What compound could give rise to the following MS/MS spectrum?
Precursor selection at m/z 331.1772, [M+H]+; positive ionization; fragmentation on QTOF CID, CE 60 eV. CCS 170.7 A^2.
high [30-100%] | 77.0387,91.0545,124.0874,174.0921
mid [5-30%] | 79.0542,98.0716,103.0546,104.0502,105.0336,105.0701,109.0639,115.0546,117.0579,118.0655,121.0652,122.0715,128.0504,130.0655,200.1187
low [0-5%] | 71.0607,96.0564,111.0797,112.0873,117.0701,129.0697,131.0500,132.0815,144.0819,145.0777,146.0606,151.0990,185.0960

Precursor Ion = C17H23N4O3+
Formula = C17H22N4O3
Groups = amide, methoxy, benzene ring, morpholine
Smiles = CCc1n[nH]c(C2CN(C(=O)C(OC)c3ccccc3)CCO2)n1
